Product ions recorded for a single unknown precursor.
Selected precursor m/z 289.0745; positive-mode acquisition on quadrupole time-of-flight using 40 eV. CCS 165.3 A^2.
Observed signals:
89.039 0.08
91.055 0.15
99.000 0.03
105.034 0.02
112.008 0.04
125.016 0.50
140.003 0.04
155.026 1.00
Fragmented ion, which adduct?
[M+H]+
Exact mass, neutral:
288.0666
Precursor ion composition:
C15H14ClN2O2+
What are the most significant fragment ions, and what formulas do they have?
155.026 C8H8ClO+; 125.016 C7H6Cl+; 91.055 C7H7+
m/z 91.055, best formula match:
C7H7+
For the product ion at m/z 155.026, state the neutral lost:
C7H6N2O
Do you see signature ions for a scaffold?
125.016 = chlorobenzyl; 91.055 = benzyl/tropylium
Formula:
C15H13ClN2O2
How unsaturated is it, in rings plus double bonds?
10
Functional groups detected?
methoxy, nitrile, benzene ring, pyridine, aryl chloride
Q: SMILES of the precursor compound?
COc1ccc(Cl)c(Cn2ccc(C)c(C#N)c2=O)c1
